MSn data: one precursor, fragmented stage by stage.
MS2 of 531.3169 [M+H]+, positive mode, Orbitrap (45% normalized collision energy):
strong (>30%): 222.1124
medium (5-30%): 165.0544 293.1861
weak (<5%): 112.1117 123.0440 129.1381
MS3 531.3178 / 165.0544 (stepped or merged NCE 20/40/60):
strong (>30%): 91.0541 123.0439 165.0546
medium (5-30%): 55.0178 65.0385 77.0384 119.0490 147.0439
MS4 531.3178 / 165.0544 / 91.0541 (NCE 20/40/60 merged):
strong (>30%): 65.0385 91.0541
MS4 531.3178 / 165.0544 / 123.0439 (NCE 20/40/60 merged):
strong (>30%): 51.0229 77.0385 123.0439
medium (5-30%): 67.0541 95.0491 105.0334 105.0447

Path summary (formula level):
C28H43N4O6+, minus C19H34N4O3 gives C9H9O3+, minus C2H2O3 gives C7H7+
C28H43N4O6+, minus C19H34N4O3 gives C9H9O3+, minus C2H2O gives C7H7O2+
formula	C28H42N4O6
class	Benzenoids > Phenols
np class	Alkaloids / Ornithine alkaloids / Polyamines
smiles	NCCCN(CCCCNCCCNC(=O)CCc1ccc(O)c(O)c1)C(=O)CCc1ccc(O)c(O)c1
name	Kukoamine B
main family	Solanaceae
